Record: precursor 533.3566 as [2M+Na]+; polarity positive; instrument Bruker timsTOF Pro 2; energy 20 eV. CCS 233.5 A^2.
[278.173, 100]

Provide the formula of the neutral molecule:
C14H25NO3
Assign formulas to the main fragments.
278.173 C14H25NNaO3+
